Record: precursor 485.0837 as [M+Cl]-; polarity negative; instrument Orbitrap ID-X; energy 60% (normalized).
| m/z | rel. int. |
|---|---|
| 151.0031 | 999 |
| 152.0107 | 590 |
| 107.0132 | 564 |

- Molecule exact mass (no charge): 450.1162
- Deduce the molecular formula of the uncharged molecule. C21H22O11
- Likely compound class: Flavonoids / Flavonoid glycosides
- What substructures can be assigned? ketone; phenol; alcohol; glycoside; benzene ring
- Annotation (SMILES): CC1OC(OC2C(=O)c3c(O)cc(O)cc3OC2c2ccc(O)c(O)c2)C(O)C(O)C1O
- Annotated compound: Astilbin
- Has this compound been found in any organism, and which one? Smilax glabra, Vitis vinifera, Hypericum perforatum, Engelhardia roxburghiana, among others
